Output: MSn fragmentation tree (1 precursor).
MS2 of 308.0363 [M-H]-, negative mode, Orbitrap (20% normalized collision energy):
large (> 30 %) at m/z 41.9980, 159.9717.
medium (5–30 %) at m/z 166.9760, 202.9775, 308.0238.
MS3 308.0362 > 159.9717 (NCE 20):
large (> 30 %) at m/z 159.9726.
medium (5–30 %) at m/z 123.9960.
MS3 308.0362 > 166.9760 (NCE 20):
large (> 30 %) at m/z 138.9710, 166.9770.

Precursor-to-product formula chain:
C14H12Cl2N3O- -(C8H8N2O)-> C6H4Cl2N-
Question: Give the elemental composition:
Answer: C14H13Cl2N3O
Question: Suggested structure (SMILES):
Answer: O=C(NCCc1ccncc1)Nc1ccc(Cl)c(Cl)c1
